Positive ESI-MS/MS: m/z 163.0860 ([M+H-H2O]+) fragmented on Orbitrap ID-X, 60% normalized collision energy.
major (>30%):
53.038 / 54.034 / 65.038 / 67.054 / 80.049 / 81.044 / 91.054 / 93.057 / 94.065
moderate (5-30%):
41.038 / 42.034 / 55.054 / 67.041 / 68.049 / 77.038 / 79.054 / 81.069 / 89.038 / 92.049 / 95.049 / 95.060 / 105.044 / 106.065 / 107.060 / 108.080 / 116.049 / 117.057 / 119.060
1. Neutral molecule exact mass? 180.0899
2. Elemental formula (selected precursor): C9H11N2O+
3. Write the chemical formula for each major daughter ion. 119.060 C7H7N2+, 105.044 C6H5N2+, 93.057 C6H7N+, 92.049 C6H6N+, 81.044 C4H5N2+, 67.054 C5H7+, 53.038 C4H5+, 41.038 C3H5+
4. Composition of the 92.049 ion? C6H6N+
5. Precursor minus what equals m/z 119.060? C2H4O
6. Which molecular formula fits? C9H12N2O2
7. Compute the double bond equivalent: 5
8. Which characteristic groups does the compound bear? carboxylic acid; pyrazole
9. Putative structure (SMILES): O=C(O)c1n[nH]c2c1CCCCC2
